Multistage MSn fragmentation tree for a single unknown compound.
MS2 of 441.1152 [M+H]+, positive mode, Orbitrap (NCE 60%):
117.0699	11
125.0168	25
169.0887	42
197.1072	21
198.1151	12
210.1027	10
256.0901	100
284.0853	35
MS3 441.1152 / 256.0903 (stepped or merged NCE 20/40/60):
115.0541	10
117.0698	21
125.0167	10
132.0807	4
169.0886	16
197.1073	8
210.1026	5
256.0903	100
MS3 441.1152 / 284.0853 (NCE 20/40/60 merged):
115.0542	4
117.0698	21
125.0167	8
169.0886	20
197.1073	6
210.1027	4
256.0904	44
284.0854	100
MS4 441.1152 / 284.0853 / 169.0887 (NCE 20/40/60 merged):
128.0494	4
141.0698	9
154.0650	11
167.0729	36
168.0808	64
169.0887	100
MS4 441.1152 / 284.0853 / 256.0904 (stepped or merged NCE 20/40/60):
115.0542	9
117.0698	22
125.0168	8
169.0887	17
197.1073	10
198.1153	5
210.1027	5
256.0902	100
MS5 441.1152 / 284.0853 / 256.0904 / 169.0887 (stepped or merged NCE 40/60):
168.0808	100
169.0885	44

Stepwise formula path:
C22H22ClN4O2S+, minus C8H8ClNO2 gives C14H14N3S+
C22H22ClN4O2S+, minus C7H8ClNO gives C15H14N3OS+, minus CO gives C14H14N3S+
formula	C22H21ClN4O2S
smiles	COc1ccc(Cl)cc1NC(=O)CSc1nccc(N2CCc3ccccc3C2)n1
